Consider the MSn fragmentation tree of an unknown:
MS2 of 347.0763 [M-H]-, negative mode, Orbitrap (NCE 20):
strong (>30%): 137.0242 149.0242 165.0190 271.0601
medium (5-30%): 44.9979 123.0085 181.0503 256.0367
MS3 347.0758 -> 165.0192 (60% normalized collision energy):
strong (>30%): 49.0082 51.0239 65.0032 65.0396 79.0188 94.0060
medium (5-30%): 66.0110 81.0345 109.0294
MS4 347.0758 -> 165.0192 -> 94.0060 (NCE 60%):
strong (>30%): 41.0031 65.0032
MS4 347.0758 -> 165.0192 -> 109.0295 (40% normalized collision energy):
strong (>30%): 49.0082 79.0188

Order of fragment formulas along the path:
C17H15O8- -(C9H10O4)-> C8H5O4- -(C2O2)-> C6H5O2-
1. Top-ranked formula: C17H16O8
2. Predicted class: Benzene and substituted derivatives / Diphenylethers
3. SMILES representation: O=C(O)c1cc(O)cc(OC)c1Oc1cc(C)cc(O)c1C(=O)OC
